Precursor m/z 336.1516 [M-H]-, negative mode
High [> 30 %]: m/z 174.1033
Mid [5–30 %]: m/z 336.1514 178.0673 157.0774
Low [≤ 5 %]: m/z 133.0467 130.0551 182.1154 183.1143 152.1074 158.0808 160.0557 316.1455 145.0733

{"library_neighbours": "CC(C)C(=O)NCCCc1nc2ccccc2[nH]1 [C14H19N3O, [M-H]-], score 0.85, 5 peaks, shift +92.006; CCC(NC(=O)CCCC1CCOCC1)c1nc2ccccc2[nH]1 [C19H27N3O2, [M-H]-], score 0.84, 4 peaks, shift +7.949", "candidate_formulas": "C20H20FN3O (-0.5 ppm), C10H18F3N9O (+0.7 ppm), C15H23N5O2S (+4.8 ppm); 38 CHNOPSFCl formulas within 10 ppm", "formula": "C20H20FN3O", "smiles": "O=C(NCCCc1nc2ccccc2[nH]1)C1CC1c1ccc(F)cc1", "instrument": "Bruker timsTOF Pro 2", "collision_energy": "40 eV", "ccs": "196.9"}
